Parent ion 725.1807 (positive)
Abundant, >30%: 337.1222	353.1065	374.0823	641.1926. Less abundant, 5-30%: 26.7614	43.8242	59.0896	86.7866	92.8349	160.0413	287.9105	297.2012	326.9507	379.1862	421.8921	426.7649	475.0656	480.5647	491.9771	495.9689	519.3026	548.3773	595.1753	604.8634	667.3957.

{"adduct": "[2M+Na]+", "neutral_mass": "351.0963", "formula": "C17H21NO3S2", "fragments": "160.0413 C4H11NNaO2S+", "smiles": "Cc1ccc(OC2CCN(S(=O)(=O)c3ccsc3)CC2)cc1C", "instrument": "Bruker timsTOF Pro 2", "collision_energy": "60 eV", "ccs": "263.3"}
